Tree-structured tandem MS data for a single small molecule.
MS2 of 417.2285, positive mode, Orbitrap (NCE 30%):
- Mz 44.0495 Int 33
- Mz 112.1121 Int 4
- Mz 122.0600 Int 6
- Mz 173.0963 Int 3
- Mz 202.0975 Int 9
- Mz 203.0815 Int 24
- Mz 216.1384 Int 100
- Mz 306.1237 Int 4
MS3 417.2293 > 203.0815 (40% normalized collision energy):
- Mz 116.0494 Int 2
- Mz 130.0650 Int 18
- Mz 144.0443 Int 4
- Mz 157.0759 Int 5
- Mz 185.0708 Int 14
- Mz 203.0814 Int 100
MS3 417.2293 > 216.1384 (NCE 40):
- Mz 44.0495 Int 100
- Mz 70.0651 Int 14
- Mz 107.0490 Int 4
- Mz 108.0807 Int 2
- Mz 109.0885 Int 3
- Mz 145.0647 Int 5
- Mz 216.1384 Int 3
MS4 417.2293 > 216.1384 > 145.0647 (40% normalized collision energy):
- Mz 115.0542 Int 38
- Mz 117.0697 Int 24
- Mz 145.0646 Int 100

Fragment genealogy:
C25H29N4O2+ -(C11H11N3O)-> C14H18NO+ -(C4H9N)-> C10H9O+
1. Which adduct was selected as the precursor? [M+H]+
2. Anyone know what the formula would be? C25H28N4O2
3. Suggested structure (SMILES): Cc1[nH]c(-c2ccccc2)nc1C(=O)NC1CC2(CCN(C)CC2)Oc2ccccc21
